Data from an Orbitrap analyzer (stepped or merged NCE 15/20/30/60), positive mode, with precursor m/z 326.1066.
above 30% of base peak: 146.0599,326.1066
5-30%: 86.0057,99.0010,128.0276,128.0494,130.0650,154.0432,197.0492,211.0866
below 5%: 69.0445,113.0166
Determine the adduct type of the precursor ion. [M+H]+. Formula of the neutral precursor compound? C16H15N5OS. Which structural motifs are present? amide; benzene ring; pyridine. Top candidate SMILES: Cc1nnc(N2CC(NC(=O)c3ccc4ccccc4n3)C2)s1.
